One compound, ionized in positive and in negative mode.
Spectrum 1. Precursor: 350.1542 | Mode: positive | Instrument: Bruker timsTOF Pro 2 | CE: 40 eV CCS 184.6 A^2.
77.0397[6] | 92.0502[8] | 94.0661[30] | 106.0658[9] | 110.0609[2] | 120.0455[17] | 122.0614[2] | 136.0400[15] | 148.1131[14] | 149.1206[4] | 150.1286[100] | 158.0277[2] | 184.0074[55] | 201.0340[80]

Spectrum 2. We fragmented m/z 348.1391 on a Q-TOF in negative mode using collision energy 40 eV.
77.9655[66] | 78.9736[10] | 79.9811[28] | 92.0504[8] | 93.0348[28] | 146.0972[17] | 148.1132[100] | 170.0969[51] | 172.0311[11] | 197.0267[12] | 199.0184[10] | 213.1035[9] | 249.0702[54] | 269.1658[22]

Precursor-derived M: 349.1469 from 350.1542 as [M+H]+; 349.1464 from 348.1391 as [M-H]-.
Molecular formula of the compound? C17H23N3O3S. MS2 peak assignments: from the [M+H]+ precursor, 184.0074 C7H6NO3S+; 150.1286 C10H16N+; 148.1131 C10H14N+; 120.0455 C7H6NO+; 94.0661 C6H8N+. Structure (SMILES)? CCCCN(C(=O)c1[nH]c(C)c(S(N)(=O)=O)c1C)c1ccccc1.
